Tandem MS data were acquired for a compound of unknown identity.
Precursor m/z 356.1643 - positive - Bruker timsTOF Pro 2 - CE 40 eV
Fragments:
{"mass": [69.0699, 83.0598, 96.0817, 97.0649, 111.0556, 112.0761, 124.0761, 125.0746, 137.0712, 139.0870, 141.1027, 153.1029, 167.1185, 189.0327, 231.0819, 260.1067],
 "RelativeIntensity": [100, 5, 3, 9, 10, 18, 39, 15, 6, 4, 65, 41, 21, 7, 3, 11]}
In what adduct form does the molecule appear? [M+H]+
From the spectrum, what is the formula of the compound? C16H25N3O4S
Functional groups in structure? amide; sulfonamide
Structure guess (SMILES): CC(C)c1cc(CNS(=O)(=O)C2CN(C(=O)C3CCCC3)C2)on1
